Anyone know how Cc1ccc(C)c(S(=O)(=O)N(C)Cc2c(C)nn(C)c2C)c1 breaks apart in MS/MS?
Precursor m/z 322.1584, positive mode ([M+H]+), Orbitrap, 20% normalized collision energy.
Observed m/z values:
ms2 = [(119.085, 6), (123.081, 6), (123.092, 12), (124.099, 5), (133.076, 3), (169.032, 36), (212.074, 84), (322.158, 100)]
